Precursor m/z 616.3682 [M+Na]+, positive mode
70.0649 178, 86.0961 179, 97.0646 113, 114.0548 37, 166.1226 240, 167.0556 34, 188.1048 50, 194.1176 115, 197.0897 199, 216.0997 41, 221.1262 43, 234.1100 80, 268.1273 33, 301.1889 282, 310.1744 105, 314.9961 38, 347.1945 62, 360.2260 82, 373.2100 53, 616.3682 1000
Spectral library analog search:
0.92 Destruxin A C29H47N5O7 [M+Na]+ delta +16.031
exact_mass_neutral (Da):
593.3788
Formulas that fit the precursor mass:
C30H51N5O7 (+0.2 ppm), C31H58ClFNO4P (+2.3 ppm), C28H54ClF2N7S (-4.8 ppm); 86 CHNOPSFCl formulas within 5 ppm
Identify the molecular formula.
C30H51N5O7
Formula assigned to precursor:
C30H51N5NaO7+
Fragment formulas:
86.0961 C5H12N+; 70.0649 C4H8N+
What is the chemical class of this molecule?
Depsipeptides
Can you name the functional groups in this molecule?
lactone, lactam, pyrrolidine
Structure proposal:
CC(C)C1C(=O)N(C)C(C)C(=O)NCCC(=O)OC(CC(C)C)C(=O)N2CCCC2C(=O)NC(C(C)CC)C(=O)N1C
Can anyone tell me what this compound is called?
Destruxin B
Detected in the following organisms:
Metarhizium anisopliae, Alternaria brassicae
Which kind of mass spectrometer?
Orbitrap ID-X
Collision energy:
stepped or merged NCE 20/60
